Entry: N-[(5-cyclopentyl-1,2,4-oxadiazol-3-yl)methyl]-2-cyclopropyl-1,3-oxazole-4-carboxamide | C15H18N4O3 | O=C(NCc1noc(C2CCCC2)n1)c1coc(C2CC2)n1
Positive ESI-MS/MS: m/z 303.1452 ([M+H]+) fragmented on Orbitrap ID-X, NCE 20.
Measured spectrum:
69.0698,11 = C5H9+
97.0648,2
151.0867,3 = C8H11N2O+
153.0660,2 = C7H9N2O2+
154.0499,56
165.0660,100 = C8H9N2O2+
189.0773,19 = C9H9N4O+
207.0878,45 = C9H11N4O2+
285.1349,15 = C15H17N4O2+
303.1454,57 = C15H19N4O3+
